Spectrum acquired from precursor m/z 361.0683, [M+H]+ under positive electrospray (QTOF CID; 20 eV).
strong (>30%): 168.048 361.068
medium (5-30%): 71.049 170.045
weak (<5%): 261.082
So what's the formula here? C17H16N2O3S2
Identify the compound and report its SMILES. c1csc(Oc2ccc(OCc3csc(C4CCCO4)n3)cc2)n1
